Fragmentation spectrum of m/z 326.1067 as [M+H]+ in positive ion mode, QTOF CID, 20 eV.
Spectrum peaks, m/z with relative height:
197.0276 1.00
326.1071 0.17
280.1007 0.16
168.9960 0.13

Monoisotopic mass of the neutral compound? 325.0984. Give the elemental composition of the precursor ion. C15H20NO5S+. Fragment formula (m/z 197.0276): C9H9O3S+. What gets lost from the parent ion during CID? CH2O2 (formic acid (or H2O + CO)) to 280.1007. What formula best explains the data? C15H19NO5S. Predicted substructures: carboxylic acid; amide; sulfone; benzene ring; pyrrolidine. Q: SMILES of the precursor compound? CCS(=O)(=O)c1ccccc1C(=O)N1CCC(C)(C(=O)O)C1.
